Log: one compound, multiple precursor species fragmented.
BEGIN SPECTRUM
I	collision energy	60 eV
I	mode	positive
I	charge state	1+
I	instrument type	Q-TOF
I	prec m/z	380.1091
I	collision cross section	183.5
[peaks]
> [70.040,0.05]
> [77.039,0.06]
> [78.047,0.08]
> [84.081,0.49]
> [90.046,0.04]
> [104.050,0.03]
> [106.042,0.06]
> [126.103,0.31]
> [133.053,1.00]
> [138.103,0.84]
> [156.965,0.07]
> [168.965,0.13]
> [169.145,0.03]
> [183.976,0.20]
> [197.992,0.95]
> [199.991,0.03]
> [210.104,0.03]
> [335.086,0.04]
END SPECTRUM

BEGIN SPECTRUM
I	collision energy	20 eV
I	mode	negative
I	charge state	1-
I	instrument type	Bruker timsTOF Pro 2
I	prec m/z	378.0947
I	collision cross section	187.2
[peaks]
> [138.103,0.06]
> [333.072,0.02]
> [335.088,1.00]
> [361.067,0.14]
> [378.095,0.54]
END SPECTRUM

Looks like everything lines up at 379.1018 from 380.1091 as [M+H]+; 379.1020 from 378.0947 as [M-H]- neutral.
FORMULA: C16H22BrN5O
FRAGMENTS: from the [M+H]+ precursor, 197.992 C8H9BrN+; 183.976 C7H7BrN+; 168.965 C7H6Br+; 138.103 C7H12N3+; 126.103 C6H12N3+
SMILES: c1ccc(Br)cc1C(C(N)=O)N(C)Cc1n[nH]c(C(C)(C)C)n1
